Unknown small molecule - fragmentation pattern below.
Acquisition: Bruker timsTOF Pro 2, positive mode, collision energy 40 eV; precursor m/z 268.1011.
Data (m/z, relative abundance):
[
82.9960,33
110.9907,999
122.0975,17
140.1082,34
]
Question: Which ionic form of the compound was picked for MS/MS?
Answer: [M+H]+
Question: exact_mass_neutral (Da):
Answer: 267.0929
Question: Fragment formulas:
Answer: 140.1082 C8H14NO+; 110.9907 C5H3OS+; 82.9960 C4H3S+
Question: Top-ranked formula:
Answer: C13H17NO3S
Question: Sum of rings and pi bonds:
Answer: 6
Question: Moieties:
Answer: carboxylic acid; amide; piperidine; thiophene
Question: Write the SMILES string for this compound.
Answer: c1ccc(C(=O)N2CCCCC2CCC(=O)O)s1
